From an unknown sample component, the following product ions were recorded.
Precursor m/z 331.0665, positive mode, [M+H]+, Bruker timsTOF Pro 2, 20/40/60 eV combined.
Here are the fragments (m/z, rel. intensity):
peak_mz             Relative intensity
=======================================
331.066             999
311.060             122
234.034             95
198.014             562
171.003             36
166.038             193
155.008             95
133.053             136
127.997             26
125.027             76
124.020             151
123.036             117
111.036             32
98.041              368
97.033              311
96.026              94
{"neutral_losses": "FH (hydrogen fluoride) to 311.060", "formula": "C15H11FN4O2S", "groups": "amide, methoxy, benzene ring, pyridine, aryl fluoride", "name": "3-fluoro-N-[3-(3-methoxyphenyl)-1,2,4-thiadiazol-5-yl]pyridine-4-carboxamide", "smiles": "COc1cccc(-c2nsc(NC(=O)c3ccncc3F)n2)c1"}
